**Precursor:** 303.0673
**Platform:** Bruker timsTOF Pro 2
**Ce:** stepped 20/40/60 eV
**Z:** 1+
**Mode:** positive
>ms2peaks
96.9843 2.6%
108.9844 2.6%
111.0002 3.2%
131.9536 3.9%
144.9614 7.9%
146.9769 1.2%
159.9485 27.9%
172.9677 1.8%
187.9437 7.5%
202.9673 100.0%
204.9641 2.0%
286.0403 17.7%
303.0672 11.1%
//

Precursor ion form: [M+H]+. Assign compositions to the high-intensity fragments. 286.0403 C13H14Cl2NO2+, 202.9673 C8H5Cl2O2+, 187.9437 C7H2Cl2O2+, 159.9485 C6H2Cl2O+, 144.9614 C6H3Cl2+, 131.9536 C5H2Cl2+, 111.0002 C6H4Cl+. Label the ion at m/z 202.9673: C8H5Cl2O2+. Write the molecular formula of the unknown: C13H16Cl2N2O2. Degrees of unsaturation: 6. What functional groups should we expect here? amide, methoxy, primary amine, benzene ring, piperidine, aryl chloride. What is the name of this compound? 1-(4,5-dichloro-2-methoxybenzoyl)piperidin-3-amine. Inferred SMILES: COc1cc(Cl)c(Cl)cc1C(=O)N1CCCC(N)C1.
